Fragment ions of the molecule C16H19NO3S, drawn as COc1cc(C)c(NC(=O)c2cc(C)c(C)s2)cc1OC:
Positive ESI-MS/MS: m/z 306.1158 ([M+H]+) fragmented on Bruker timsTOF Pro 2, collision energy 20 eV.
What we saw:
113.042; 312 C6H9S+,
139.022; 426 C7H7OS+,
151.076; 53 C9H11O2+,
162.055; 42 C9H8NO2+,
166.087; 214 C9H12NO2+,
194.082; 74 C10H12NO3+,
306.116; 999 C16H20NO3S+
